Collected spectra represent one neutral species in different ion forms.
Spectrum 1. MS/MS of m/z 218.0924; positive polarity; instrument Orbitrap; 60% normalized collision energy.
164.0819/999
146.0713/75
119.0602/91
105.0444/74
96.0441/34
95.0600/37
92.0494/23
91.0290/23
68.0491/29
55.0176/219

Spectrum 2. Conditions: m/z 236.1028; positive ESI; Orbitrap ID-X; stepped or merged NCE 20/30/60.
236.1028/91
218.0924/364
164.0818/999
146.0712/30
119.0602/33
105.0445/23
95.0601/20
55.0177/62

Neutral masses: 235.0957 from 218.0924 as [M+H-H2O]+; 235.0955 from 236.1028 as [M+H]+.
Q: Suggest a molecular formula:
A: C11H13N3O3
Q: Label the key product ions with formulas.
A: from the [M+H]+ precursor, 218.0924 C11H12N3O2+; 164.0818 C8H10N3O+; 55.0177 C3H3O+
Q: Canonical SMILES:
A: n1c2c(cn1C)c(C)cc(=O)n2CCC(=O)O
